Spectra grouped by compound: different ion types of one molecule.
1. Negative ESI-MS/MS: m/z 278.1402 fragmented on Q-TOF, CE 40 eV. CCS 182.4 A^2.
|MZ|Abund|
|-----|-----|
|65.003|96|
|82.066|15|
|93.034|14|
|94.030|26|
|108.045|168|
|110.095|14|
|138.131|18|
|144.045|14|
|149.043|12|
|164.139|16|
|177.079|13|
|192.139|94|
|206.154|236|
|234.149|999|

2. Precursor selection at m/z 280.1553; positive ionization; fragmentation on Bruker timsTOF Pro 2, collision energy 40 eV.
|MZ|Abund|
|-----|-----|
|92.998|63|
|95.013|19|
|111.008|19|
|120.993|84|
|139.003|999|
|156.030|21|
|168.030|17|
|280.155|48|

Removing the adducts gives 279.1475 from 278.1402 as [M-H]-; 279.1480 from 280.1553 as [M+H]+.
FORMULA: C15H21NO4
FRAGMENTS: from the [M+H]+ precursor, 139.003 C6H3O4+; 120.993 C6HO3+; 92.998 C5HO2+
SMILES: CCC(CC)C1CCN(C(=O)c2cc(C(=O)O)co2)C1
